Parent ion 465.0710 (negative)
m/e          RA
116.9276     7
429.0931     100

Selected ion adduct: [M+Cl]-
Q: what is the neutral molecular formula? C21H22N2O4S2
Which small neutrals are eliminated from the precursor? ClH (hydrogen chloride) to 429.0931
Is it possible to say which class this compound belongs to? Benzenesulfonamides
SMILES: CN(CC1CCCO1)S(=O)(=O)c1ccc(C(=O)Nc2ccc3sccc3c2)cc1
MS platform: Orbitrap ID-X
Which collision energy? NCE 15
